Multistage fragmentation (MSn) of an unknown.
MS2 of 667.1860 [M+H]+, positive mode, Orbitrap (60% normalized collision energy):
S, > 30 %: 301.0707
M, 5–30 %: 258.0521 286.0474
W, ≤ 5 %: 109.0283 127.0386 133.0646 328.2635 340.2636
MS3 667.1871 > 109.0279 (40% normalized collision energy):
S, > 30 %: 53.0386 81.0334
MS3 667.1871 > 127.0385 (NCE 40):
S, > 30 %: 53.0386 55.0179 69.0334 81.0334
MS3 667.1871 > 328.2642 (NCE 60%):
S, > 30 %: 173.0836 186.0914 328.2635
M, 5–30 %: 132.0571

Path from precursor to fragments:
C30H35O17+ -(C24H30O15)-> C6H5O2+
C30H35O17+ -(C24H28O14)-> C6H7O3+
So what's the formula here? C30H34O17. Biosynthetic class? Shikimates and Phenylpropanoids; Flavonoids; Flavones. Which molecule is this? 7-[2-O-(6-O-Acetyl-beta-D-allopyranosyl)-beta-D-glucopyranosyloxy]-5,8-dihydroxy-4'-methoxyflavone. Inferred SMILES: COc1ccc(-c2cc(=O)c3c(O)cc(OC4OC(CO)C(O)C(O)C4OC4OC(COC(C)=O)C(O)C(O)C4O)c(O)c3o2)cc1.
